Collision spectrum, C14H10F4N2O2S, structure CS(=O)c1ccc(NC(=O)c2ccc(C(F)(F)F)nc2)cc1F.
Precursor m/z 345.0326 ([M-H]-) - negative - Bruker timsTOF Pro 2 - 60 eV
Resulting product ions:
183.987(0.20) [C7H3FNO2S-] 162.017(0.29) 152.016(0.74) 146.023(1.00) [C6H3F3N-] 136.021(0.44) [C7H3FNO-] 135.013(0.15) [C7H2FNO-] 116.014(0.40) [C7H2NO-] 68.997(0.17) [CF3-]
CCS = 172.9
